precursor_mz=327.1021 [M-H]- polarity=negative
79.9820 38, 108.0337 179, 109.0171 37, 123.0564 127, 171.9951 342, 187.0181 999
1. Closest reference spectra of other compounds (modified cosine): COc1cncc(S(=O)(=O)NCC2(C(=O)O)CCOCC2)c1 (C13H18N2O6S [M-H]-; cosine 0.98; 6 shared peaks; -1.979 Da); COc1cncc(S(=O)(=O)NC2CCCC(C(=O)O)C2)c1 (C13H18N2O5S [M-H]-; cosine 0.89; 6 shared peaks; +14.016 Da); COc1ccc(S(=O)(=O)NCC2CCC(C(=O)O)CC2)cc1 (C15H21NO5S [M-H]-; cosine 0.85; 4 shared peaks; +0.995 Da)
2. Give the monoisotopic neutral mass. 328.1093
3. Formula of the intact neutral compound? C14H20N2O5S
4. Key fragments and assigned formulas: 187.0181 C6H7N2O3S-; 171.9951 C5H4N2O3S-; 79.9820 H2NO2S-
5. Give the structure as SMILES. COc1cncc(S(=O)(=O)NC2(CC(=O)O)CCCCC2)c1
6. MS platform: Bruker timsTOF Pro 2
7. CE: 40 eV
8. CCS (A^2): 169.3
